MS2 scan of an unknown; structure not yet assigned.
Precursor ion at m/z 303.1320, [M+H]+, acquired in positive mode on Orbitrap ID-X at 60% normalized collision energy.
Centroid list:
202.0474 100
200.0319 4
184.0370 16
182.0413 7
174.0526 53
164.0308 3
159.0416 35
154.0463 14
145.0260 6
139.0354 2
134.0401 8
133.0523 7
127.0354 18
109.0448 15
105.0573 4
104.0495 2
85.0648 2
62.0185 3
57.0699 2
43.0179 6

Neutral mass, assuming [M+H]+: 303.1320 - 1.0073 = 302.1247 Da.
Candidate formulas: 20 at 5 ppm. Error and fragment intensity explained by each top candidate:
C9H23N2O7P +1.4 ppm, 79%
C14H17F3N2O2 +1.7 ppm, 98%
C12H14N8O2 +2.5 ppm, 77%
C8H19FN4O7 +3.1 ppm, 65%
m/z 134.0401 unexplained by C9H23N2O7P; explained by C14H17F3N2O2 as C8H5FN+.
Record: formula C14H17F3N2O2; mass accuracy +1.7 ppm; RDBE 6; chosen by fragment support.
Identify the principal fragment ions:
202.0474 C9H7F3NO+, loss of C5H11NO
184.0370 C9H5F3N+, loss of C5H13NO2
174.0526 C8H7F3N+, loss of C6H11NO2
159.0416 C8H6F3+, loss of C6H12N2O2
127.0354 C7H5F2+, loss of C7H13FN2O2
Fragment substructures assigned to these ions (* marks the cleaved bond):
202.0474 *C(=O)c1cc(C(F)(F)F)ccc1NC
174.0526 *c1cc(C(F)(F)F)ccc1NC
Formula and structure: C14H17F3N2O2; c1(C(=O)NC2(C)CCOC2)cc(C(F)(F)F)ccc1NC
Note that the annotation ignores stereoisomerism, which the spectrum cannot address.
